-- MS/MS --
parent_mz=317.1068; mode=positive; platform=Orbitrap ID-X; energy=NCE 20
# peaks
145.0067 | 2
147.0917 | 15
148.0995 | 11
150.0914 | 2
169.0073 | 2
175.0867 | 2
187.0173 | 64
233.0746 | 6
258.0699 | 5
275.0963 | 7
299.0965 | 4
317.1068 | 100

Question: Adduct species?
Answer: [M+H]+
Question: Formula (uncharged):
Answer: C15H16N4O2S
Question: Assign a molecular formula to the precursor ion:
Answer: C15H17N4O2S+
Question: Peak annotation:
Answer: 299.0965 C15H15N4OS+, 275.0963 C13H15N4OS+, 258.0699 C13H12N3OS+, 148.0995 C9H12N2+, 147.0917 C9H11N2+
Question: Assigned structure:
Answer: c12cc(NC(=O)c3csc(NC(C)=O)n3)ccc1CCN2C
